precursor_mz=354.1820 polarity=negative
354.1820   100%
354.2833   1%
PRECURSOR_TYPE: [M-H]-
Formula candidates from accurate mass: C20H25N3O3 (-0.9 ppm), C16H29F3NO2P (+1.3 ppm), C14H26N7O2P (+2.0 ppm), C15H28F3N3OS (-3.5 ppm); 20 CHNOPSFCl formulas within 5 ppm
Write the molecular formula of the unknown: C20H25N3O3
How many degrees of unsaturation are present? 10
Which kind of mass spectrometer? Orbitrap ID-X
Collision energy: 20% (normalized)
